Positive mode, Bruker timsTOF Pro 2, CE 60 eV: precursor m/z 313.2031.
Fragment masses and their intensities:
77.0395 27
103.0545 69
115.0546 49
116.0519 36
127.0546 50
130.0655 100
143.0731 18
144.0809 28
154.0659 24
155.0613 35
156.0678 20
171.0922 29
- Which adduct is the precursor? [M+H]+
- Based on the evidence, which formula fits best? C18H24N4O
- functional_groups: amide; tertiary amine; benzene ring; pyrazole
- Annotation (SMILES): Cn1cc(CN(CC(N)=O)C2CCCC2)c(-c2ccccc2)n1
